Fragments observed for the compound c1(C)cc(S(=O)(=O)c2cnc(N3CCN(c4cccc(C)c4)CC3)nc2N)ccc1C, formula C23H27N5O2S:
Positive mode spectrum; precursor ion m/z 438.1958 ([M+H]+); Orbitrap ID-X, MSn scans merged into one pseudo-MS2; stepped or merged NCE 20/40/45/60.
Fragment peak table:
[
* 91.0541 3.2
* 109.0634 8.2
* 124.0742 3.4
* 134.0962 9.1
* 135.0664 23.0
* 136.0742 35.9
* 151.0612 3.4
* 152.0691 3.3
* 237.1260 6.5
* 305.1067 100.0
* 331.1221 7.0
* 438.1962 20.5
]
